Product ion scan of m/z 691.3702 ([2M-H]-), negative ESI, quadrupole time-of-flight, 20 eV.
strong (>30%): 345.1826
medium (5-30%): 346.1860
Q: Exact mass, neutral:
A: 346.1893
Q: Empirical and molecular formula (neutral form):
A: C19H26N2O4
Q: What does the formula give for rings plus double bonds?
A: 8
